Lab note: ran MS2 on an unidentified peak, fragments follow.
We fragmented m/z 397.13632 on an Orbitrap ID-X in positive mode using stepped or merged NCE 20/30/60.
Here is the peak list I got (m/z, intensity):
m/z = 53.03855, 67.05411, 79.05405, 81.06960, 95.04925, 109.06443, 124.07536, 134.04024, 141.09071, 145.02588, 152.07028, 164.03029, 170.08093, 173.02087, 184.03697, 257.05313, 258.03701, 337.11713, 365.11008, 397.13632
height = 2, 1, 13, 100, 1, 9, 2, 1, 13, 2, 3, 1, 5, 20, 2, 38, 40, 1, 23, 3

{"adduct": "[M+H]+", "neutral_mass": "396.1297", "precursor_ion": "C19H20F3N2O4+", "fragments": "365.11008 C18H16F3N2O3+; 257.05313 C11H8F3N2O2+; 170.08093 C8H12NO3+; 152.07028 C8H10NO2+; 141.09071 C8H13O2+; 109.06443 C7H9O+; 81.06960 C6H9+; 79.05405 C6H7+", "neutral_losses": "CH4O (methanol) to 365.11008", "formula": "C19H19F3N2O4", "rdbe": "10", "groups": "ester; amide; methoxy; benzene ring; trifluoromethyl", "smiles": "COC(=O)C1CCC(NC(=O)c2cc(-c3ccccc3C(F)(F)F)on2)CC1"}
